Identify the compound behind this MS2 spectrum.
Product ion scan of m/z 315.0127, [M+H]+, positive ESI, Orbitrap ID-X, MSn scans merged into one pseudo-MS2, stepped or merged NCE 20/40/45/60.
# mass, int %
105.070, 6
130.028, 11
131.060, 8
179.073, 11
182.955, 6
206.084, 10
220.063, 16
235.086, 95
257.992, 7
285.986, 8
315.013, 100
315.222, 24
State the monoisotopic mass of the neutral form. 314.0055
Determine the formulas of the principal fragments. 235.086 C15H11N2O+; 220.063 C14H8N2O+; 206.084 C14H10N2+; 131.060 C8H7N2+; 130.028 C8H4NO+
Formula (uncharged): C15H11BrN2O
Calc. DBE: 11
Anyone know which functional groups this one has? benzene ring; aryl bromide
SMILES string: Cn1nc(-c2ccc(Br)cc2)c2ccccc2c1=O
